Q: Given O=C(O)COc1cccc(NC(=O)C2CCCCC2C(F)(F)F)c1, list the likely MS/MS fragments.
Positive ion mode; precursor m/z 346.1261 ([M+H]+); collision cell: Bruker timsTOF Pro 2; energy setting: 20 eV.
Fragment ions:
122.061	44
131.067	10
150.056	12
151.073	35
179.069	15
300.121	84
326.120	6
346.127	100
CCS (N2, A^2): 173.6
